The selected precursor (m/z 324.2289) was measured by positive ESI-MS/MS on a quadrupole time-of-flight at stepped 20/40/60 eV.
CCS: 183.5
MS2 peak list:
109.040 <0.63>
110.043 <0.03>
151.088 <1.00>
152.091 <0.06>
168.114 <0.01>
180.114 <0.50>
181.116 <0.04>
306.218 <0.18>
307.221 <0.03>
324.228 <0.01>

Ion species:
[M+H]+
What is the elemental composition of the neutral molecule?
C17H29N3O3
Groups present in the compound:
amide; alcohol; pyrazole
What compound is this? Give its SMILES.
Cc1cc(C(=O)NCC(C)(C)C2(O)CCOCC2)nn1C(C)C
